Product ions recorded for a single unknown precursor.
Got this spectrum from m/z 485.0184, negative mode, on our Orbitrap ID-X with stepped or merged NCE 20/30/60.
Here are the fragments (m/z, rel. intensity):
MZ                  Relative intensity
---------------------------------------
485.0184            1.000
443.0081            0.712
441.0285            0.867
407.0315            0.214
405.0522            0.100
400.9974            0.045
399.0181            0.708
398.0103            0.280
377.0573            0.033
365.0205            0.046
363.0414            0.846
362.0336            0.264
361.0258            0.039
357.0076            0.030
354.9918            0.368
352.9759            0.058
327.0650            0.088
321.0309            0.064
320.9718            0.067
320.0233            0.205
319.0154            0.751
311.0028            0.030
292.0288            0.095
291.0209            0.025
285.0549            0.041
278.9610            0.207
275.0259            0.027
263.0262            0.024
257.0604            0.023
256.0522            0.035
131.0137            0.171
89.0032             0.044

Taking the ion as [M-H]-, the neutral mass is 485.0184 + 1.0073 = 486.0257 Da.
Candidates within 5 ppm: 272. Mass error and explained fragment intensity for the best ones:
C16H13ClFN6O7P +0.2 ppm, 84%
C14H15ClF3N6O4PS +0.6 ppm, 85%
C24H16Cl2O7 -3.4 ppm, 100%
Most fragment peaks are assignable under C24H16Cl2O7, so it is kept (-3.4 ppm, RDBE 16).
Major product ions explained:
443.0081 C22H13Cl2O6-, loss of ketene (C2H2O)
441.0285 C23H15Cl2O5-, loss of carbon dioxide (CO2)
399.0181 C21H13Cl2O4-, loss of C3H2O3
363.0414 C21H12ClO4-, loss of C3H3ClO3
354.9918 C19H9Cl2O3-, loss of C5H6O4
Assign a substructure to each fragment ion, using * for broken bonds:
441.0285 *c1ccccc1C1c2cc(Cl)c(OC(C)=O)cc2Oc2cc(OC(C)=O)c(Cl)cc21
Identify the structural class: 1-benzopyrans
Hence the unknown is CC(=O)Oc1cc2c(cc1Cl)C(c1ccccc1C(=O)O)c1cc(Cl)c(OC(C)=O)cc1O2, corresponding to C24H16Cl2O7.
